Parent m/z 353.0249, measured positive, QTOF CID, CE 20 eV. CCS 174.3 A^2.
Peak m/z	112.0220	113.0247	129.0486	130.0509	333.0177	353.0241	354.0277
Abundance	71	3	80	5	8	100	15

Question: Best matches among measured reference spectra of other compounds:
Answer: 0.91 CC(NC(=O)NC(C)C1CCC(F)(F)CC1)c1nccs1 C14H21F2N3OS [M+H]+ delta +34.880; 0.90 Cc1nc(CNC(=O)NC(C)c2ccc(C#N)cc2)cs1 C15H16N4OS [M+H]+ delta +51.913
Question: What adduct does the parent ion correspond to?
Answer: [M+H]+
Question: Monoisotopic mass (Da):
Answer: 352.0163
Question: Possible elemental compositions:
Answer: C10H8F3N4O5P (-2.3 ppm), C12H11F3N2O3S2 (+3.7 ppm), C10H8N8O3S2 (+4.4 ppm), C14H6F2N2O7 (+9.4 ppm), C13H9ClN4O6 (-9.8 ppm); 146 CHNOPSFCl formulas within 10 ppm
Question: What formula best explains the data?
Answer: C12H11F3N2O3S2
Question: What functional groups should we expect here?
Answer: phenol; sulfonamide; benzene ring; thiazole; trifluoromethyl
Question: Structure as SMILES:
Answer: Cc1csc(CNS(=O)(=O)c2cc(C(F)(F)F)ccc2O)n1
